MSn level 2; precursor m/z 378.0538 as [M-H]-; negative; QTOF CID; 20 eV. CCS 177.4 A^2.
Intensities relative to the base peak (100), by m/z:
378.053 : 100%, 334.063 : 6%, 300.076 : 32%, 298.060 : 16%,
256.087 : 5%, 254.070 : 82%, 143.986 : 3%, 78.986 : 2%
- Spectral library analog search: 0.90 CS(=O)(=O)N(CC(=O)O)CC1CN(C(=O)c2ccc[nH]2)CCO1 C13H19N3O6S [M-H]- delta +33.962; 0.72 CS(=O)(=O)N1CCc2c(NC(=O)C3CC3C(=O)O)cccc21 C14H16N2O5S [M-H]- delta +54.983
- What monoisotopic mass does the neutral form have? 379.0605
- Formula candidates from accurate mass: C13H18ClN3O6S (+1.6 ppm), C11H14F5N3O4S (-3.8 ppm), C9H17ClF3N7S2 (-4.4 ppm), C14H10F5N3O4 (+5.1 ppm), C13H21Cl2F2NO3S (+6.2 ppm); 160 CHNOPSFCl formulas within 10 ppm
- Which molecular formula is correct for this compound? C13H18ClN3O6S
- Which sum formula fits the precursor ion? C13H17ClN3O6S-
- Annotate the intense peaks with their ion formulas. 300.076 C12H15ClN3O4-; 298.060 C12H13ClN3O4-; 254.070 C11H13ClN3O2-
- Functional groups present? carboxylic acid, amide, sulfonamide, morpholine, aryl chloride
- Candidate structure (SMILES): CS(=O)(=O)N(CC(=O)O)CC1CN(C(=O)c2cc(Cl)c[nH]2)CCO1
